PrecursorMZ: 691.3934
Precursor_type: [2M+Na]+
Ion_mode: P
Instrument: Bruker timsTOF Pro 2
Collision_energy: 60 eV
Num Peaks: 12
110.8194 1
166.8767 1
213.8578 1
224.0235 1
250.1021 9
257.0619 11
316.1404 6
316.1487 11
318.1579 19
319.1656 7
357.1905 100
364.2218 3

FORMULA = C17H26N4O3
GROUPS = amide; urea; pyridine; piperidine
SMILES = CNC(=O)C1CCN(C(=O)NCc2ccc(OC(C)C)nc2)CC1
NAME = N4-methyl-N1-{[6-(propan-2-yloxy)pyridin-3-yl]methyl}piperidine-1,4-dicarboxamide
